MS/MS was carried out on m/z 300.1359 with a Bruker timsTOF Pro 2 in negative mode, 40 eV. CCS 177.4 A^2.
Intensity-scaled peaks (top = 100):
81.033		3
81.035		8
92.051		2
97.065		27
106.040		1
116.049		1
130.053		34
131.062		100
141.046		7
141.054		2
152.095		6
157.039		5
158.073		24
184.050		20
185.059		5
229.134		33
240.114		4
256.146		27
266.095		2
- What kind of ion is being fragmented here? [M-H]-
- Formula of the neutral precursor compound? C16H19N3O3
- Resolved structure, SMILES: CC(C)(CC(=O)O)CC(=O)Nc1cnn(-c2ccccc2)c1
